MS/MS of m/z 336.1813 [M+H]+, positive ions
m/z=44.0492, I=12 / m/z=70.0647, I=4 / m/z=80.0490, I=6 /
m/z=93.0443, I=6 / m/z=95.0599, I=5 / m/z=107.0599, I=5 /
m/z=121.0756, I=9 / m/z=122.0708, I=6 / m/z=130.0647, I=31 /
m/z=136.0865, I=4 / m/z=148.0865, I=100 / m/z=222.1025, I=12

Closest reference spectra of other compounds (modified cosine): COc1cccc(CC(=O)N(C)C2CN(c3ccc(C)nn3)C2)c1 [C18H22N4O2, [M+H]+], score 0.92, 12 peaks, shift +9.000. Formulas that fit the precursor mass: C11H25N7O3S (+0.2 ppm), C19H29NS2 (-0.4 ppm), C11H22F5N5O (-1.3 ppm), C19H21N5O (-1.8 ppm), C11H23ClFN9 (-2.6 ppm); 12 CHNOPSFCl formulas within 5 ppm. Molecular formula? C19H21N5O. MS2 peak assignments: 222.1025 C14H12N3+; 148.0865 C8H10N3+; 130.0647 C9H8N+; 122.0708 C6H8N3+; 121.0756 C7H9N2+; 93.0443 C5H5N2+; 80.0490 C5H6N+; 44.0492 C2H6N+. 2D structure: Cc1ccc(N2CC(N(C)C(=O)Cc3c[nH]c4ccccc34)C2)nn1. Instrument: Orbitrap ID-X. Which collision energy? NCE 60.
